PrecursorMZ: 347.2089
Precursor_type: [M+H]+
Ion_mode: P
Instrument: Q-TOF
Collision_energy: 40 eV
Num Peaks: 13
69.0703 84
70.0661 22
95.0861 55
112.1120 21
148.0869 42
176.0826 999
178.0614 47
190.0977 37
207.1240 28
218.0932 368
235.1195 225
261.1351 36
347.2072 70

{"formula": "C18H26N4O3", "fragments": "235.1195 C11H15N4O2+; 218.0932 C11H12N3O2+; 176.0826 C9H10N3O+", "smiles": "Cc1nc2cc(O)nn2c(C)c1CCC(=O)NC1CC(C)OC(C)C1"}
